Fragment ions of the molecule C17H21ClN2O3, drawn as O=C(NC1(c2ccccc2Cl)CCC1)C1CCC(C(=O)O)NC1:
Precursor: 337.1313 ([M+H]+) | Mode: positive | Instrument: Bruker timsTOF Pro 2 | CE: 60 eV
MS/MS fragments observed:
82.066 / 20 C5H8N+
89.039 / 5 C7H5+
98.061 / 16 C5H8NO+
101.039 / 12 C8H5+
102.047 / 11 C8H6+
110.061 / 9 C6H8NO+
115.055 / 48 C9H7+
125.016 / 92 C7H6Cl+
127.055 / 15 C10H7+
128.062 / 39 C10H8+
128.071 / 8 C6H10NO2+
129.070 / 100 C10H9+
130.078 / 97 C10H10+
137.016 / 19 C8H6Cl+
150.023 / 3 C9H7Cl+
165.047 / 5 C10H10Cl+
CCS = 176.6
